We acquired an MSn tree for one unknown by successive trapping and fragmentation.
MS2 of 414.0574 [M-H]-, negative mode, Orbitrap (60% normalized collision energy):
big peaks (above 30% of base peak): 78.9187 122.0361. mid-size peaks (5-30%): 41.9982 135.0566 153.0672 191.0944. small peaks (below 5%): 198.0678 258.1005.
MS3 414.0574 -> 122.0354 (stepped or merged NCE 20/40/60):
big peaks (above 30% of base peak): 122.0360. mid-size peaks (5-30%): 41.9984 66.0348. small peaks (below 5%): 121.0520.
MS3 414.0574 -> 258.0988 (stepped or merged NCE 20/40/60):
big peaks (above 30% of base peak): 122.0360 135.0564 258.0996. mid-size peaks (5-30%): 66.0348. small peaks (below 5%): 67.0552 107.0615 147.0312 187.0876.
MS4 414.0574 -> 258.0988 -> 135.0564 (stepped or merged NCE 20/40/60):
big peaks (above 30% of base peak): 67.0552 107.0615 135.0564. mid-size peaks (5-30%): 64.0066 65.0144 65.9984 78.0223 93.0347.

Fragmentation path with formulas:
C18H17BrN5O2- -(C13H13BrN2O)-> C5H4N3O-
C18H17BrN5O2- -(C6H5Br)-> C12H12N5O2- -(C5H5N3O)-> C7H7N2O-
1. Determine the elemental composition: C18H18BrN5O2
2. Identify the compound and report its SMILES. CCCc1cc(=O)nc(-n2nc(C)cc2NC(=O)c2ccccc2Br)[nH]1
